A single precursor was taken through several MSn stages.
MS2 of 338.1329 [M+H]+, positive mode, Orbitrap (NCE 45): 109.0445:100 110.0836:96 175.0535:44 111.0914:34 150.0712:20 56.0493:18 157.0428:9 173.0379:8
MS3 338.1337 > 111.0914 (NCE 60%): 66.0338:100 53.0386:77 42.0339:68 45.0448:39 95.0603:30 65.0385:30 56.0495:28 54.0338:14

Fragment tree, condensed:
C16H21FN3O2S+ -(C10H10FNO2S)-> C6H11N2+
Formula	C16H20FN3O2S
Smiles	Cc1nn(C)c(C)c1S(=O)(=O)N(Cc1ccccc1F)C1CC1
